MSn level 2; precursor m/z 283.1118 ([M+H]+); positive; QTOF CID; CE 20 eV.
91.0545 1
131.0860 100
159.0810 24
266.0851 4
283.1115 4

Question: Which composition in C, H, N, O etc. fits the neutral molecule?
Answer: C13H18N2O3S
Question: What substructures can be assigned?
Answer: amide; sulfonamide; benzene ring
Question: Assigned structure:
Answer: Cc1cccc(C2(C(=O)NCCS(N)(=O)=O)CC2)c1
